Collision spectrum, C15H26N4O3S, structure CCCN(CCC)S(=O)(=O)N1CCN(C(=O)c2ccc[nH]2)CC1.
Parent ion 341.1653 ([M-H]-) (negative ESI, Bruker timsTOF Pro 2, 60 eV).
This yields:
**above 30% of base peak** 78.9739, 133.0413
**5-30%** 63.9631, 64.9722, 66.0354, 79.9815, 81.0461, 83.0613, 91.0308, 135.0557, 137.0384, 179.0854
